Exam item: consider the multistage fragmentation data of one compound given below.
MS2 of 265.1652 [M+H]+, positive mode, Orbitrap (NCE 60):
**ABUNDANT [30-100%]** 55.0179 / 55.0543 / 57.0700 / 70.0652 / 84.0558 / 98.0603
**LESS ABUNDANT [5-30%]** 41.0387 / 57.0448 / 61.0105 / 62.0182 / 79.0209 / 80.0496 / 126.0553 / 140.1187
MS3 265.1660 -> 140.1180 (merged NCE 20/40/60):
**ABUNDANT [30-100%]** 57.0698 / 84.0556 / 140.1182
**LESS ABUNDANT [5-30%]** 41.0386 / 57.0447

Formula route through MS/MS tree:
C13H21N4O2+ -(C6H7NO2)-> C7H14N3+
Chemical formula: C13H20N4O2
Translate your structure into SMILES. CC(C)Cn1cc(NC(=O)C2CCNC(=O)C2)cn1
